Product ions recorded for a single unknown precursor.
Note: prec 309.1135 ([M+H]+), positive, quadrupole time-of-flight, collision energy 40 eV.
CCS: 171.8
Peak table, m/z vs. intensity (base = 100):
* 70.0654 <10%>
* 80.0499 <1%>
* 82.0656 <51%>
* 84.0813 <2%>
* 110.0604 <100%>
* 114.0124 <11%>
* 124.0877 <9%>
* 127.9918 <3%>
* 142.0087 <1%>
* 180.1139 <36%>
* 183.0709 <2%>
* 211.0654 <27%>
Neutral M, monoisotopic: 308.1055
Give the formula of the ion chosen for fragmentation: C12H17N6O2S+
Exercise: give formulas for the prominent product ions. 211.0654 C8H11N4OS+; 180.1139 C9H14N3O+; 127.9918 C3H2N3OS+; 124.0877 C6H10N3+; 114.0124 C3H4N3S+; 110.0604 C6H8NO+; 82.0656 C5H8N+; 70.0654 C4H8N+
Ion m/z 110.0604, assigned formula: C6H8NO+
Neutral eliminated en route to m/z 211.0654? C4H6N2O
What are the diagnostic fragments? 70.0654 = pyrrolinium (proline/pyrrolidine immonium)
Candidate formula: C12H16N6O2S
Equivalents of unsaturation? 8
Identify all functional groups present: amide; tertiary amine; pyrrolidine
SMILES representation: CCc1nc(C2CCCN2CC(=O)Nc2nncs2)no1
Name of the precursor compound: 2-[2-(5-ethyl-1,2,4-oxadiazol-3-yl)pyrrolidin-1-yl]-N-(1,3,4-thiadiazol-2-yl)acetamide
